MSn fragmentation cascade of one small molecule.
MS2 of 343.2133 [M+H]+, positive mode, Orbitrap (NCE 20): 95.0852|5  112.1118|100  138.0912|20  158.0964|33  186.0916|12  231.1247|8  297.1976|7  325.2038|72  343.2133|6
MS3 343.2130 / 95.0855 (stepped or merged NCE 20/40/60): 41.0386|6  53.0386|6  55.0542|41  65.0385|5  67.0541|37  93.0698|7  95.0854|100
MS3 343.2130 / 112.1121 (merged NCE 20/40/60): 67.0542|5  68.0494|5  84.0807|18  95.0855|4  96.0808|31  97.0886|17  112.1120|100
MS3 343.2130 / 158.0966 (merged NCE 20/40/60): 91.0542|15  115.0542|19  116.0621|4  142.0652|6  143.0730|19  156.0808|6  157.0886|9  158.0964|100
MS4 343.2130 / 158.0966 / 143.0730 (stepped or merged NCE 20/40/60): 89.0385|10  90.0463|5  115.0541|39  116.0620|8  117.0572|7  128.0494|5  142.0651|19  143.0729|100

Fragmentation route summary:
C19H27N4O2+, minus C12H16N4O2 gives C7H11+
C19H27N4O2+, minus C12H13N3O2 gives C7H14N+
Question: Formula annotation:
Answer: C19H26N4O2
Question: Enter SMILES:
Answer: C(=O)(Cc1nnn(-c2ccc(C)cc2)c1C)N1CCCC1C(C)(C)O
